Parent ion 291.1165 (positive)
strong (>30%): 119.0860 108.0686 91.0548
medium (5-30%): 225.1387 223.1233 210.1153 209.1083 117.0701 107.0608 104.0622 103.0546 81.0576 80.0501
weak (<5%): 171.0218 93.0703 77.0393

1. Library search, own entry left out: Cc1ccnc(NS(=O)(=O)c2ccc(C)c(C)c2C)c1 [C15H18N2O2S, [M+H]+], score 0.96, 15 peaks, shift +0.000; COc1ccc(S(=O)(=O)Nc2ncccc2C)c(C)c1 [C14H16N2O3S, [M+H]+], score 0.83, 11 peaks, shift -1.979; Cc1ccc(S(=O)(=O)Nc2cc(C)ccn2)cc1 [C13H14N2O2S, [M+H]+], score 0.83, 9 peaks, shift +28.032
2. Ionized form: [M+H]+
3. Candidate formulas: C10H21F2O5P (-0.8 ppm), C15H18N2O2S (+1.1 ppm), C10H21F3N2S2 (-2.1 ppm); 38 CHNOPSFCl formulas within 10 ppm
4. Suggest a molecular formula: C15H18N2O2S
5. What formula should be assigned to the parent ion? C15H19N2O2S+
6. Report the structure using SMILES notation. Cc1ccnc(NS(=O)(=O)c2cc(C)c(C)cc2C)c1
7. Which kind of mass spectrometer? Bruker timsTOF Pro 2
8. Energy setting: 40 eV
9. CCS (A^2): 167.8
